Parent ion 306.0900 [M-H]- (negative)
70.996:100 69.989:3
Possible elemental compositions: C12H16F3N3OS (+2.1 ppm), C22H13NO (-7.9 ppm), C8H19ClFN3O6 (+8.6 ppm); 47 CHNOPSFCl formulas within 10 ppm. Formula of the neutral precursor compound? C12H16F3N3OS. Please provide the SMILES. Cc1nnsc1C(=O)NCC1CCC(C(F)(F)F)CC1. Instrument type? Bruker timsTOF Pro 2. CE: 60 eV. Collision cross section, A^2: 167.5.
